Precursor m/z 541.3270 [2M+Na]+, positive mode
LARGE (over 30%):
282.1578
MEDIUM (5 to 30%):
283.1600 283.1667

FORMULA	C15H21N3O
INSTRUMENT	Bruker timsTOF Pro 2
COLLISION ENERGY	20 eV
CCS	288.5
